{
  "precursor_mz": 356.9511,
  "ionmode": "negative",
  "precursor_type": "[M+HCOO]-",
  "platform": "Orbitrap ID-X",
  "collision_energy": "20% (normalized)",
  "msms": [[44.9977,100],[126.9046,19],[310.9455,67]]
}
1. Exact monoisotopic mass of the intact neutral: 311.9526
2. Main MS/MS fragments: 310.9455 C8H9ClIN2O-; 126.9046 I-
3. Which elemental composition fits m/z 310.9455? C8H9ClIN2O-
4. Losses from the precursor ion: CH2O2 (formic acid from the adduct) to 310.9455
5. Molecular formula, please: C8H10ClIN2O
6. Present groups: alcohol; pyridine; aryl chloride
7. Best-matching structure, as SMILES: CC(CO)Nc1cc(I)c(Cl)cn1
